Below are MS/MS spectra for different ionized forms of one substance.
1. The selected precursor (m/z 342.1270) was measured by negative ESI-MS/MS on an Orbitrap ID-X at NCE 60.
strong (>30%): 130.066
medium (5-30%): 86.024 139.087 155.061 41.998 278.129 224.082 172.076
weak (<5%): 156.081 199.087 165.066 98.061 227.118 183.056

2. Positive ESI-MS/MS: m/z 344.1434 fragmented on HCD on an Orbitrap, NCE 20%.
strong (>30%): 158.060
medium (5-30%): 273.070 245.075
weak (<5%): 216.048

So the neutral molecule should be 343.1343 from 342.1270 as [M-H]-; 343.1361 from 344.1434 as [M+H]+.
{"formula": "C18H21N3O2S", "fragments": "from the [M-H]- precursor, 278.129 C17H16N3O-, 155.061 C10H7N2-, 139.087 C7H11N2O-, 130.066 C9H8N-, 41.998 CNO-", "smiles": "Cc1cccc2cc(C(=O)N3CSCC3C(=O)NCC3CC3)[nH]c12"}
